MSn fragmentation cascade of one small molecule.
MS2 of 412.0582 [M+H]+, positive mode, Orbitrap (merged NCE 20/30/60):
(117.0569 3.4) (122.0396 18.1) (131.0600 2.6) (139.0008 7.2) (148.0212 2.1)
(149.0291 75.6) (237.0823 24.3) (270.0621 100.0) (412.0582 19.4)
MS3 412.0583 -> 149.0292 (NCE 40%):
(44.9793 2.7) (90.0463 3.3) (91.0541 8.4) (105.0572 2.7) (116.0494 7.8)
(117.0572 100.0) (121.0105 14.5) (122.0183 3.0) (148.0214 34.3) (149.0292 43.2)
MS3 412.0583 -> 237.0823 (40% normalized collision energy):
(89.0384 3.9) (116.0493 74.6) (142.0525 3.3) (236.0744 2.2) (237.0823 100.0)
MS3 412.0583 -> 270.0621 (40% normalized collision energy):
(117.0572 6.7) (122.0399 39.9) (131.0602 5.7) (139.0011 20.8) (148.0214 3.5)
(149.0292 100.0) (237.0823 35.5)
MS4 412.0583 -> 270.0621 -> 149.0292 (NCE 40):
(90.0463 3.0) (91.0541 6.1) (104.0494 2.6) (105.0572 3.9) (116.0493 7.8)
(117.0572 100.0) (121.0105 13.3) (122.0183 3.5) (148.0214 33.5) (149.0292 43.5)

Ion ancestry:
C20H15FN3O2S2+ -(C5H4NO2S)-> C15H11FN2S+
Formula: C20H14FN3O2S2
Smiles: s1cc(-c2ccccc2NS(=O)(=O)c2cccnc2)nc1-c1ccccc1F
